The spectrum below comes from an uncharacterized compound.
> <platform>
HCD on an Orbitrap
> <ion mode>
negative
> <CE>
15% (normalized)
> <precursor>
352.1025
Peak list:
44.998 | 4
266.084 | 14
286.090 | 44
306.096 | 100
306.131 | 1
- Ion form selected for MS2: [M+HCOO]-
- Determine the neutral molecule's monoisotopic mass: 307.1045
- What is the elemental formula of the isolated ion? C15H13F3N5O2-
- Which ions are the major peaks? 306.096 C14H11F3N5-, 286.090 C14H10F2N5-, 266.084 C14H9FN5-
- How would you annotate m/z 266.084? C14H9FN5-
- Can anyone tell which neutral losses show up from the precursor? CH2O2 (formic acid from the adduct) to 306.096
- What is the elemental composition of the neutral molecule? C14H12F3N5
- Calculate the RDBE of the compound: 10
- Substructures: benzene ring, pyrazole, pyrimidine, aryl fluoride
- Proper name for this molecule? 1-methyl-N-[2-(2,3,4-trifluorophenyl)ethyl]-1H-pyrazolo[3,4-d]pyrimidin-4-amine
- Which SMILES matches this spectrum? Cn1ncc2c(NCCc3ccc(F)c(F)c3F)ncnc21
